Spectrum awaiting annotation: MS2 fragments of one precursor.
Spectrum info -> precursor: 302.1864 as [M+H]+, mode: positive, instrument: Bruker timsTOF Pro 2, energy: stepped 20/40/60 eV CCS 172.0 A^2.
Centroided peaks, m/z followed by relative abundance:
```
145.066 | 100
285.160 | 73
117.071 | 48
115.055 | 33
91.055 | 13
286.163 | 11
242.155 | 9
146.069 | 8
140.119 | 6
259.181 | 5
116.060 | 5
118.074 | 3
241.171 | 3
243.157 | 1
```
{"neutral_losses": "H3N (ammonia) to 285.160", "formula": "C17H23N3O2", "smiles": "NC(=O)NCC1CCCCN1C(=O)c1cccc2c1CCC2", "name": "{[1-(2,3-dihydro-1H-indene-4-carbonyl)piperidin-2-yl]methyl}urea"}
